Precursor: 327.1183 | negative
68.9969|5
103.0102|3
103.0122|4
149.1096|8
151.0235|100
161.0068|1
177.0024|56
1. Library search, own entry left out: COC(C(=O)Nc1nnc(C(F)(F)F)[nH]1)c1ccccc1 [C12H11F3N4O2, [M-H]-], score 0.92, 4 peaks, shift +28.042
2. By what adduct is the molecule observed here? [M-H]-
3. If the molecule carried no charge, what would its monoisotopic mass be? 328.1259
4. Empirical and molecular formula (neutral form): C13H15F3N6O
5. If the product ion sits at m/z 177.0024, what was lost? C9H14N2
6. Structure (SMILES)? C1(c2cc(C(=O)Nc3nnc(C(F)(F)F)[nH]3)[nH]n2)CCCCC1
7. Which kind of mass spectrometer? Bruker timsTOF Pro 2
8. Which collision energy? 60 eV
9. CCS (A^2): 176.6
